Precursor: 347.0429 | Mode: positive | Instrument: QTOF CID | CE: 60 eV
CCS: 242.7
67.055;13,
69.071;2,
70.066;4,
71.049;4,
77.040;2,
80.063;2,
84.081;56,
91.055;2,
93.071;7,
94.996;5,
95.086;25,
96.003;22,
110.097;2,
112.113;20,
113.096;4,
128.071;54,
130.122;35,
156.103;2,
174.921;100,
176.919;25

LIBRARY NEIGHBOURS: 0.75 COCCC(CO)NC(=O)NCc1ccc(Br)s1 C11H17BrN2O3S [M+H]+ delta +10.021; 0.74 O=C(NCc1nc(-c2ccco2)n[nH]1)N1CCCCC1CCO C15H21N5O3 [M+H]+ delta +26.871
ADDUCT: [M+H]+
FORMULA: C13H19BrN2O2S
DIAGNOSTIC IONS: 84.081 = tetrahydropyridinium (piperidine type)
SMILES: C(CO)C1CCCCN1C(=O)NCc1sccc1Br
